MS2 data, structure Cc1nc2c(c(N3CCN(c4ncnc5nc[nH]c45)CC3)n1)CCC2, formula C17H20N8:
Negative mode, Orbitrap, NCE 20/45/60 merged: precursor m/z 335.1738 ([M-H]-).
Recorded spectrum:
# Mid (5-30%)
186.078 [C9H8N5-]
# High (30-100%)
148.088 [C8H10N3-],160.063 [C7H6N5-],335.173 [C17H19N8-]
